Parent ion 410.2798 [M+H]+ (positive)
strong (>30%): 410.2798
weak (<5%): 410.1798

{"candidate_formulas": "C22H39ClF3N (+0.5 ppm), C17H39N5O4S (+0.6 ppm), C25H35N3O2 (-1.0 ppm), C20H35F4N3O (+2.2 ppm); 17 CHNOPSFCl formulas within 5 ppm", "formula": "C25H35N3O2", "rdbe": "10", "instrument": "Orbitrap ID-X", "collision_energy": "NCE 20"}
